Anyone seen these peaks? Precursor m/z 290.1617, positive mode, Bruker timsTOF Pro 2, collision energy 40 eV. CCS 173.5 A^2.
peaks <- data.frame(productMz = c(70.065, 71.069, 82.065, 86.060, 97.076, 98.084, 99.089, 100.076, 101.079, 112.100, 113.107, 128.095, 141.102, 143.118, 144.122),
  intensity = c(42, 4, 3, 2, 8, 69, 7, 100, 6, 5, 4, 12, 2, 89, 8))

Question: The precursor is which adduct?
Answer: [M+H]+
Question: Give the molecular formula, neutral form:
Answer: C14H19N5O2
Question: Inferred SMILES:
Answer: C1CN(CCO)CCN1Cc1nc(-c2cccnc2)no1
